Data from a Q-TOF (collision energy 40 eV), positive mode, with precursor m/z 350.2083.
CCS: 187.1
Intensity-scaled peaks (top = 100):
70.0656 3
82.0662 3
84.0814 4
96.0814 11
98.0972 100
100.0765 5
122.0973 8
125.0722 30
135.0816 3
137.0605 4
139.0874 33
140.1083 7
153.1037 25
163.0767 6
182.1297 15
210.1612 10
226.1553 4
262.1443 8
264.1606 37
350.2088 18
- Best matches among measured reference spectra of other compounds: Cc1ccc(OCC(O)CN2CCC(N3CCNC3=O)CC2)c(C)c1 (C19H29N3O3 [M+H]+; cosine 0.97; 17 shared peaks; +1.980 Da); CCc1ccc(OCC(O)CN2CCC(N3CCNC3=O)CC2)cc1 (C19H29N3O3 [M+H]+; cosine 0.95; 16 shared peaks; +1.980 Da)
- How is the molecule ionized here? [M+H]+
- Monoisotopic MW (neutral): 349.2002
- what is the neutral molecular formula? C18H27N3O4
- What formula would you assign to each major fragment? 264.1606 C15H22NO3+, 153.1037 C8H13N2O+, 139.0874 C7H11N2O+, 125.0722 C6H9N2O+, 98.0972 C6H12N+
- Can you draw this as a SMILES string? COc1ccc(OCC(O)CN2CCC(N3CCNC3=O)CC2)cc1
- Which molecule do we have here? 1-{1-[2-hydroxy-3-(4-methoxyphenoxy)propyl]piperidin-4-yl}imidazolidin-2-one
